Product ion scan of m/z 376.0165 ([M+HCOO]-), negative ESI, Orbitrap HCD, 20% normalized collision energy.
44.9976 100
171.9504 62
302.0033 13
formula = C12H10BrN7
groups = pyridine, pyrimidine, aryl bromide
smiles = Brc1cnc(NCc2cn(-c3ccncc3)nn2)nc1
